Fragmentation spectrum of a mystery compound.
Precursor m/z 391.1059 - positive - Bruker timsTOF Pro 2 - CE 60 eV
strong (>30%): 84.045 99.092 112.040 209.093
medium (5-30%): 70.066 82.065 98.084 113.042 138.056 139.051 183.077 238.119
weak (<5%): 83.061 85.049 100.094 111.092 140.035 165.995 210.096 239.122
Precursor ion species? [M+H]+. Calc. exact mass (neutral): 390.0973. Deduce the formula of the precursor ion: C15H18F3N4O3S+. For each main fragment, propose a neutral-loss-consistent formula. 112.040 C5H6NO2+, 99.092 C5H11N2+, 84.045 C4H6NO+. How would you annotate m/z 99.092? C5H11N2+. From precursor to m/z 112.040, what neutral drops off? C10H12F3N3OS. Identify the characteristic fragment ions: 70.066 = pyrrolinium (proline/pyrrolidine immonium). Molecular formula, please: C15H17F3N4O3S. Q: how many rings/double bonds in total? 8. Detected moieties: amide, imide, tertiary amine, piperazine, thiazole, trifluoromethyl. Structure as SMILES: O=C(CN1C(=O)CCC1=O)N1CCN(Cc2nc(C(F)(F)F)cs2)CC1.
